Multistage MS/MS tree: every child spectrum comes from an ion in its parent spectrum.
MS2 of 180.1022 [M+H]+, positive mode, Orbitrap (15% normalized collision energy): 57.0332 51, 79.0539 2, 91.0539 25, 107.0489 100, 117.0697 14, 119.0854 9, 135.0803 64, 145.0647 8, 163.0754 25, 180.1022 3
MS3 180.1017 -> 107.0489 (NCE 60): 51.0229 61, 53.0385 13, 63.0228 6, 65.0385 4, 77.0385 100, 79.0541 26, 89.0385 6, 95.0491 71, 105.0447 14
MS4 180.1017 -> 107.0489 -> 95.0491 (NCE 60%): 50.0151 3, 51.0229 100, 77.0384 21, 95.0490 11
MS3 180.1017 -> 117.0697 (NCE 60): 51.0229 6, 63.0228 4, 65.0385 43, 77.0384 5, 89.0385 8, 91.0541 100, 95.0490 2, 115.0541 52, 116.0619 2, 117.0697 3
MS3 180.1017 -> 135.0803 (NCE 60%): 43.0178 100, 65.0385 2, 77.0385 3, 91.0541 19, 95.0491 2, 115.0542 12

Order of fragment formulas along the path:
C10H14NO2+ -(C3H7NO)-> C7H7O+ -(C)-> C6H7O+
C10H14NO2+ -(CH5NO2)-> C9H9+
C10H14NO2+ -(CH3NO)-> C9H11O+
FORMULA: C10H13NO2
NAME: 2-amino-2-phenylbutanoic acid
SMILES: c1cccc(C(N)(CC)C(=O)O)c1
